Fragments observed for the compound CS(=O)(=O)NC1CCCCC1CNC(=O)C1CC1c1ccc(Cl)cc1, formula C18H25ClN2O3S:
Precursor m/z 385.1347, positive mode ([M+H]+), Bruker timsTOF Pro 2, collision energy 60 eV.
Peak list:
big peaks [>30%] | 144.0574
mid-size peaks [5-30%] | 95.0858 [C7H11+]	115.0547 [C9H7+]	116.0623 [C9H8+]	143.0498 [C10H7O+]	161.0156 [C10H6Cl+]
small peaks [<5%] | 112.1119 [C7H14N+]	125.0158 [C7H6Cl+]	126.0465 [C10H6+]	151.0314 [C9H8Cl+]
Collision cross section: 195.1
